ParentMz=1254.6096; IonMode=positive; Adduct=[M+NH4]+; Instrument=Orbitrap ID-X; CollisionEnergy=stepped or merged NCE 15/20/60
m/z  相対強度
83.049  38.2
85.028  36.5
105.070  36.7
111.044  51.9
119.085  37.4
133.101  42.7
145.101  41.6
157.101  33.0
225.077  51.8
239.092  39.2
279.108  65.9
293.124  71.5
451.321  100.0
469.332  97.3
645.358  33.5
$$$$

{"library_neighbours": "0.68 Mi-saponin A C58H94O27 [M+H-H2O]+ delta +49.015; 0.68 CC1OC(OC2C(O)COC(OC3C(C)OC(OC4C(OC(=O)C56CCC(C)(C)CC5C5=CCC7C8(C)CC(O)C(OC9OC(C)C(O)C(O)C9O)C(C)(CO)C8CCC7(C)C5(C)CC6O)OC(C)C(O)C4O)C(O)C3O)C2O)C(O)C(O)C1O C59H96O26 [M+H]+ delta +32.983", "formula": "C58H92O28", "fragments": "293.124 C12H21O8+; 279.108 C11H19O8+; 111.044 C6H7O2+", "class": "Prenol lipids / Terpene glycosides", "np_class": "Terpenoids > Triterpenoids", "groups": "carboxylic acid; ester; alcohol; glycoside", "smiles": "CC12CCC3(C(=O)OC4OCC(O)C(O)C4OC4OC(C)C(OC5OCC(O)C(OC6OC(C)C(O)C(O)C6O)C5O)C(O)C4O)CCC(C)(C)CC3C1=CCC1C3(C)CC(O)C(OC4OC(C(=O)O)C(O)C(O)C4O)C(C)(CO)C3C(O)CC12C", "name": "Butyroside C"}
